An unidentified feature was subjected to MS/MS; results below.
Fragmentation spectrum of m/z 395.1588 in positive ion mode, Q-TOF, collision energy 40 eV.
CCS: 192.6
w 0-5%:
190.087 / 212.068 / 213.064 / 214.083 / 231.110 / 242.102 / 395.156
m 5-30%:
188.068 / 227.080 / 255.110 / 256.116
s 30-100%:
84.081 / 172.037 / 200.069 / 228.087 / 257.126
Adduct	[M+H]+
Neutral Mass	394.1504
Precursor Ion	C20H22F3N2O3+
Fragments	257.126 C13H16F3N2+; 255.110 C13H14F3N2+; 227.080 C11H10F3N2+; 214.083 C11H11F3N+; 200.069 C10H9F3N+; 188.068 C9H9F3N+; 172.037 C8H5F3N+; 84.081 C5H10N+
Formula	C20H21F3N2O3
Rdbe	10
Groups	carboxylic acid, tertiary amine, aniline nitrogen, benzene ring, piperazine, trifluoromethyl
Smiles	O=C(O)c1ccccc1OCCN1CCN(c2cccc(C(F)(F)F)c2)CC1
